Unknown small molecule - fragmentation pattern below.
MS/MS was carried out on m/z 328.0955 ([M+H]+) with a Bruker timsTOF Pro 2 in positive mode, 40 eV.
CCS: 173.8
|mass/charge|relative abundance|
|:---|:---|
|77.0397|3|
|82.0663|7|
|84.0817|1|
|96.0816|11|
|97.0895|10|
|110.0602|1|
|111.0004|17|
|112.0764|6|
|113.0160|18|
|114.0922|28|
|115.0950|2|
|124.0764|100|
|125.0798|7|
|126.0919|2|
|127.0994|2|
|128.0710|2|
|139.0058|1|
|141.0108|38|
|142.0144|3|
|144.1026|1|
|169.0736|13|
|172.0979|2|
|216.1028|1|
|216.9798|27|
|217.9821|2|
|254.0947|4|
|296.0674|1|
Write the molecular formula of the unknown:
C15H18ClNO5
What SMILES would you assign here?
COCC1(C(=O)O)CCCN1C(=O)COc1ccc(Cl)cc1
